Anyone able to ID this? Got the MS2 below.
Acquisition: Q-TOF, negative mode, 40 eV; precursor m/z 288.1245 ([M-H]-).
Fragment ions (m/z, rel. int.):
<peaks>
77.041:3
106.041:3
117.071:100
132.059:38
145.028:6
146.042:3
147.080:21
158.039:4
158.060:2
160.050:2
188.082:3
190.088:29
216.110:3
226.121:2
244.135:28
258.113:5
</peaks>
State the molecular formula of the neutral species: C16H19NO4
Inferred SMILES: COc1cccc(C2CC2C(=O)N2CCC(C(=O)O)C2)c1
